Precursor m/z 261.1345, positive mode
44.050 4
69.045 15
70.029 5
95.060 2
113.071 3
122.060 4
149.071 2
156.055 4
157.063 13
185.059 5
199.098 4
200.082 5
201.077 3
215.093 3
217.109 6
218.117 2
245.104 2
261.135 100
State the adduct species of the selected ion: [M+H]+. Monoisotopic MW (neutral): 260.1273. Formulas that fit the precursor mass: C13H16N4O2 (-0.4 ppm), C10H20ClF3N2 (+2.0 ppm), C10H17FN4O3 (-4.8 ppm); 8 CHNOPSFCl formulas within 5 ppm. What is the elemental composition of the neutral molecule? C13H16N4O2. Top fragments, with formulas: 217.109 C11H13N4O+; 200.082 C11H10N3O+; 157.063 C9H7N3+. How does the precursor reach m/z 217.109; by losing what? C2H4O. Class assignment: Aniline and substituted anilines. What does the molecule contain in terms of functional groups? alcohol; methoxy; aniline nitrogen; benzene ring; pyrimidine. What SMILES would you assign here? COc1ccc(Nc2nccc(NCCO)n2)cc1. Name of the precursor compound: Cardiogenol C. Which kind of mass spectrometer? Orbitrap ID-X, MSn scans merged into one pseudo-MS2. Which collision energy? NCE 20/40/60 merged.
